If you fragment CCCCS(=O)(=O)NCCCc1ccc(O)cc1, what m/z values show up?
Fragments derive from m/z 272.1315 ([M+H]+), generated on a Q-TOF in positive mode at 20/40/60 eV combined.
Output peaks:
77.0391[111], 79.0548[32], 107.0497[999], 133.0652[27], 134.0729[21], 135.0812[253], 152.1075[74]
